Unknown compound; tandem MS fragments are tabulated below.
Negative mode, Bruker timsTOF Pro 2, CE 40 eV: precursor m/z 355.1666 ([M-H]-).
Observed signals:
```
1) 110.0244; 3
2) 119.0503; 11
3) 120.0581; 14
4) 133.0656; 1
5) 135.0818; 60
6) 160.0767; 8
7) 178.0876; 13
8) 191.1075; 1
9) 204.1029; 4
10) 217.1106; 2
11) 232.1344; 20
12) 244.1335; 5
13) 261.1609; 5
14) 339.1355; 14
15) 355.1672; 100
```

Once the [M-H]- adduct is accounted for, M = 355.1666 + 1.0073 = 356.1739 Da.
How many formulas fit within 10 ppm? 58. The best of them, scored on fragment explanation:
C20H24N2O4 +0.8 ppm, 100%
C13H24N8O2S -1.2 ppm, 100%
C17H25FN2O5 -2.5 ppm, 100%
Equal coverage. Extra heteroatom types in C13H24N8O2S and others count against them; C20H24N2O4 stands (+0.8 ppm, RDBE 10).
Main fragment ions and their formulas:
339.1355 C19H19N2O4-, loss of CH4
232.1344 C14H18NO2-, loss of C6H5NO2
178.0876 C10H12NO2-, loss of C10H11NO2
135.0818 C9H11O-, loss of C11H12N2O3
120.0581 C8H8O-, loss of C12H15N2O3
Formula C20H24N2O4 - structure CC(C)c1ccc(C(=O)NC2CCN(C(=O)c3ccco3)CC2)c(O)c1.
